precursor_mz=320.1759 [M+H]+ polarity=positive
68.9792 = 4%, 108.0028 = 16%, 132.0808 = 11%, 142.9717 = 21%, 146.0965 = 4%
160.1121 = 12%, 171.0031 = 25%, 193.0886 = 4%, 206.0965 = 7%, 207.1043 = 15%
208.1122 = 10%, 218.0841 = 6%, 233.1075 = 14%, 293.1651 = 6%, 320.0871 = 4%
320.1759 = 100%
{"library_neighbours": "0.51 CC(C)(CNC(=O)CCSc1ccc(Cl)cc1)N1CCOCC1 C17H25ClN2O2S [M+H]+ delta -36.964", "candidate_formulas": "C20H21N3O (+0.5 ppm), C12H22F5N3O (+1.0 ppm), C14H26ClF4N (-1.1 ppm), C9H24ClF2N7O (-4.0 ppm), C18H26NO2P (-4.7 ppm); 11 CHNOPSFCl formulas within 5 ppm", "formula": "C20H21N3O", "precursor_ion": "C20H22N3O+", "fragments": "233.1075 C16H13N2+, 218.0841 C15H10N2+", "neutral_losses": "C4H9NO (morpholine) to 233.1075", "smiles": "N1(c2nn(-c3ccccc3)cc2-c2ccc(C)cc2)CCOCC1", "instrument": "Orbitrap ID-X, MSn scans merged into one pseudo-MS2", "collision_energy": "merged NCE 20/40/45/60"}
